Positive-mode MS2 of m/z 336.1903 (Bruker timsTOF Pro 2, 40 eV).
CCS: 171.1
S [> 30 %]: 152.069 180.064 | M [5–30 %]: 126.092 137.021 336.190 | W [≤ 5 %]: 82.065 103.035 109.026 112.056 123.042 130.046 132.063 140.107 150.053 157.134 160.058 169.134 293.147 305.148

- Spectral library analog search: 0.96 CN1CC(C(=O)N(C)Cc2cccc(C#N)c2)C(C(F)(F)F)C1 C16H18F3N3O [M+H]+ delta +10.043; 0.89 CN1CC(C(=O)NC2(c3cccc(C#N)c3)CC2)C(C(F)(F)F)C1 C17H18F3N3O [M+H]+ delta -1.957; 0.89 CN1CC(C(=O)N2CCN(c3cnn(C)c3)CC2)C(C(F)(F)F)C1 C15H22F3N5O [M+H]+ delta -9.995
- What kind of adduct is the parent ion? [M+H]+
- What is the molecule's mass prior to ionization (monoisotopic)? 335.1821
- Which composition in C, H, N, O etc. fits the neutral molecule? C15H24F3N3O2
- Product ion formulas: 180.064 C7H9F3NO+, 152.069 C6H9F3N+, 137.021 C5H4F3O+, 126.092 C7H12NO+, 82.065 C5H8N+
- Annotated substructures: amide, tertiary amine, piperidine, pyrrolidine, trifluoromethyl
- Assigned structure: CNC(=O)CC1CCN(C(=O)C2CN(C)CC2C(F)(F)F)CC1
